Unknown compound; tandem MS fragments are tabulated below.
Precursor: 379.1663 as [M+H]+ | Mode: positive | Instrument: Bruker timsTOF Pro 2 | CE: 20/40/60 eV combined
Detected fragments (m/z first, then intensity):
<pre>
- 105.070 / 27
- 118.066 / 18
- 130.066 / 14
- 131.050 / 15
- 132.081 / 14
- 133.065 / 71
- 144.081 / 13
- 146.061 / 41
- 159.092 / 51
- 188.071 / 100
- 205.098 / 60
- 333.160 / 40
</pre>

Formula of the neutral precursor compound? C22H22N2O4. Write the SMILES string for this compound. O=C(CC1CCOc2ccccc21)NC(Cc1c[nH]c2ccccc12)C(=O)O.
